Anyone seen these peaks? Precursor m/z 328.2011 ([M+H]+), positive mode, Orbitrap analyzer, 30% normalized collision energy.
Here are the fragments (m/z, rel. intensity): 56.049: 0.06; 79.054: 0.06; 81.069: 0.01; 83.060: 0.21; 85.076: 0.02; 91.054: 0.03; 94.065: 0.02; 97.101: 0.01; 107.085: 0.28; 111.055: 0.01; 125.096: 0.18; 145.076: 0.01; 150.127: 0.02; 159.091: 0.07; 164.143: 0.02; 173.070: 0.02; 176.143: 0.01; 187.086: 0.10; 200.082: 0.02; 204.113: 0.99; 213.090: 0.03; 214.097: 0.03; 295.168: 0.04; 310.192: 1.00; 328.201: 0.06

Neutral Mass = 327.1947
Formula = C19H25N3O2
Rdbe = 9
Groups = amide; benzene ring; pyrazole
Smiles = Cc1c(NC(=O)CCC2CCCC2)c(=O)n(-c2ccccc2)n1C
